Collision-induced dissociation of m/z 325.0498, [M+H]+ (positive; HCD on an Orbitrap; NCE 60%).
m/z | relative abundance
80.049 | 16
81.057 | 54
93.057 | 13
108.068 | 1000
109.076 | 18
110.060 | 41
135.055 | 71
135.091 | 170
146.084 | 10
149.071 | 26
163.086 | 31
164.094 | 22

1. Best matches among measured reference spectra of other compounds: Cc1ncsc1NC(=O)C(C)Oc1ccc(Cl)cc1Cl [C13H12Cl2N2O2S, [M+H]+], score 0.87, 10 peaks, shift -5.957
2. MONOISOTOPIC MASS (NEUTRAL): 324.0432
3. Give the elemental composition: C15H14Cl2N2O2
4. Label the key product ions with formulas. 163.086 C9H11N2O+, 135.091 C8H11N2+, 135.055 C7H7N2O+, 108.068 C6H8N2+
5. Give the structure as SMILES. Cc1ccnc(NC(=O)C(C)Oc2ccc(Cl)cc2Cl)c1
